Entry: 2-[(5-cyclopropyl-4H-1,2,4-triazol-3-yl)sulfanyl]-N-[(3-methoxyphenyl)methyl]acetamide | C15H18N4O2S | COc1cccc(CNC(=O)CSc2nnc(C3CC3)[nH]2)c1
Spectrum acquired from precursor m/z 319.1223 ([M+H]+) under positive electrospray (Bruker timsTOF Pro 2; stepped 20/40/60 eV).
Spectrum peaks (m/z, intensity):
77.0390 = 0.04 C6H5+,
78.0474 = 0.03 C6H6+,
91.0549 = 0.26 C7H7+,
95.0612 = 0.02,
106.0419 = 0.03,
121.0651 = 1.00 C8H9O+,
125.0169 = 0.06 C5H5N2S+,
138.0919 = 0.03 C8H12NO+,
154.0437 = 0.40 C6H8N3S+,
182.0386 = 0.46 C7H8N3OS+,
302.0971 = 0.04 C15H16N3O2S+,
319.1224 = 0.39 C15H19N4O2S+
